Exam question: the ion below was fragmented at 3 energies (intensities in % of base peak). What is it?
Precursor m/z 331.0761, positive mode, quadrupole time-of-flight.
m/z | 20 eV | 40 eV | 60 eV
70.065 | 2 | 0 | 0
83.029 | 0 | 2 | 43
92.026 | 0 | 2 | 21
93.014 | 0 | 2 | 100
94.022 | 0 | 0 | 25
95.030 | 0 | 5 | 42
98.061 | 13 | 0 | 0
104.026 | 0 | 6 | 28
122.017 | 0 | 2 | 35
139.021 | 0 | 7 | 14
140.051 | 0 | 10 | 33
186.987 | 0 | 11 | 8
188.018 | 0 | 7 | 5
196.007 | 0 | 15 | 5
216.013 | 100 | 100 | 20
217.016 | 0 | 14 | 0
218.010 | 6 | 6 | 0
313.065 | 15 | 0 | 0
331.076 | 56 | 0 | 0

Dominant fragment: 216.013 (C8H7FNO3S+) at low energy, 93.014 (C6H2F+) at high energy.
{"adduct": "[M+H]+", "fragments": "313.065 C13H14FN2O4S+, 216.013 C8H7FNO3S+, 186.987 C7H4FO3S+, 98.061 C5H8NO+, 95.030 C6H4F+, 94.022 C6H3F+, 93.014 C6H2F+", "formula": "C13H15FN2O5S", "smiles": "CNS(=O)(=O)c1cc(C(=O)N2CCC(C(=O)O)C2)ccc1F"}
